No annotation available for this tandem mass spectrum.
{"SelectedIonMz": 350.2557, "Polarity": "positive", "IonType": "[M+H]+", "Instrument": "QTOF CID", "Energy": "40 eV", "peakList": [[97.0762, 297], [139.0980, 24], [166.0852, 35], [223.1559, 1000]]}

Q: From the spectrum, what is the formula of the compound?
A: C18H31N5O2
Q: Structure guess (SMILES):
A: CC1CCCCN1C(=O)CN1CCN(c2noc(C(C)(C)C)n2)CC1
